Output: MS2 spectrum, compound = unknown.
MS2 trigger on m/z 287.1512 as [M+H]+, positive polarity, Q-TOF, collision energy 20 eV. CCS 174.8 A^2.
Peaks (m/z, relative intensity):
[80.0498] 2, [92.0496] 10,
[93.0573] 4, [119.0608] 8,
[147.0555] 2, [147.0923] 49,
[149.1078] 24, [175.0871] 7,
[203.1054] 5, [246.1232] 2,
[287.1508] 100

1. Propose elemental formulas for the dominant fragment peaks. 149.1078 C9H13N2+, 147.0923 C9H11N2+, 92.0496 C6H6N+
2. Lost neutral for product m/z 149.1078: C6H6N2O2
3. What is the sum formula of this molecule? C15H18N4O2
4. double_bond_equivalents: 9
5. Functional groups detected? urea, pyridine
6. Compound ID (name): 1-cyclopropyl-3-(3,5-dimethyl-1,2-oxazol-4-yl)-1-[(pyridin-4-yl)methyl]urea
7. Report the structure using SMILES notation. Cc1noc(C)c1NC(=O)N(Cc1ccncc1)C1CC1
